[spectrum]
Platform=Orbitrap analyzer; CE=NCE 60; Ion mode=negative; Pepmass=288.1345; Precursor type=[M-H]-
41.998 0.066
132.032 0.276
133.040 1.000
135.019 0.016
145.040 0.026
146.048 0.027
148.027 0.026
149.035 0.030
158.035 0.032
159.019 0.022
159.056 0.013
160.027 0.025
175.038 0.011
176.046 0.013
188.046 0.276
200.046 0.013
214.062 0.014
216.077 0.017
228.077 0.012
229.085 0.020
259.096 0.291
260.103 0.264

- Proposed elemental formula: C15H19N3O3
- Structure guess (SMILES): CCOc1nc2ccc(C(=O)NCC3CCCO3)cc2[nH]1
